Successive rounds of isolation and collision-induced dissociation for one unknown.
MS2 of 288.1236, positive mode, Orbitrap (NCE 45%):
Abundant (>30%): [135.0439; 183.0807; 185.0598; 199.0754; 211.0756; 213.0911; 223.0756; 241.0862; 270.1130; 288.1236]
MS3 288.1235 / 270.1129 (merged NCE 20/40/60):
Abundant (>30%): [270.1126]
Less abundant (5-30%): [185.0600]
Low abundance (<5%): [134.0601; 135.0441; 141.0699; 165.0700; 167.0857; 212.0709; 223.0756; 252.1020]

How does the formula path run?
C16H18NO4+, minus H2O gives C16H16NO3+
1. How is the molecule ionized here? [M+H]+
2. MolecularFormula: C16H17NO4
3. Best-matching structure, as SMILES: O1COc2cc3c(cc21)C1CN(C3)C2CC(O)C(O)C=C12
4. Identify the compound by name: Hippagine
5. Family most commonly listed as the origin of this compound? Amaryllidaceae
